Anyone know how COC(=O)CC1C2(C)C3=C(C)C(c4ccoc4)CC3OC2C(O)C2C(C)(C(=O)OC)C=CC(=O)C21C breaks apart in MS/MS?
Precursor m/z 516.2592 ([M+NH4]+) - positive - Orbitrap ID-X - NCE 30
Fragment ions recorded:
{(147.080 100)  (449.197 52)  (467.207 51)  (389.175 16)  (201.091 16)  (431.186 16)  (371.165 15)  (145.065 15)  (225.091 14)  (243.101 13)  (435.181 11)  (81.070 11)  (227.106 10)  (257.118 10)  (193.086 10)  (199.112 9)}
